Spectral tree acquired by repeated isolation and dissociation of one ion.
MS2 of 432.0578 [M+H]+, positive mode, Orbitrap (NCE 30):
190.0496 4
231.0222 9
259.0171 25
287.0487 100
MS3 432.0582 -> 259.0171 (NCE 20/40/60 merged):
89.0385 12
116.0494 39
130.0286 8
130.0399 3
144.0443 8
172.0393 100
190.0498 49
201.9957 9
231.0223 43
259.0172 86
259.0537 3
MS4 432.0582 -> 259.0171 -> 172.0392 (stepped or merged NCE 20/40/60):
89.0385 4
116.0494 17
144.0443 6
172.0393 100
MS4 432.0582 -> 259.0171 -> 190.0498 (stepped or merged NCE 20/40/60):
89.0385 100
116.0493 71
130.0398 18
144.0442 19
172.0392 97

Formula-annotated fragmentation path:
C20H16ClFN3O3S+ -(C8H9ClFN)-> C12H7N2O3S+
formula	C20H15ClFN3O3S
smiles	CCn1c(SCC(=O)Nc2ccc(F)c(Cl)c2)nc2c(oc3ccccc32)c1=O
